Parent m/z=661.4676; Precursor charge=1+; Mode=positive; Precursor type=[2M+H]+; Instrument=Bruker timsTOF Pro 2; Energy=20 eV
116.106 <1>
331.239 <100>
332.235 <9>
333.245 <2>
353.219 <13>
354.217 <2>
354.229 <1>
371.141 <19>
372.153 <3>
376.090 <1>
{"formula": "C20H30N2O2", "fragments": "331.239 C20H31N2O2+", "name": "3-[2-(oxolan-3-yl)ethyl]-1-[1-(1-phenylcyclopentyl)ethyl]urea", "smiles": "CC(NC(=O)NCCC1CCOC1)C1(c2ccccc2)CCCC1"}
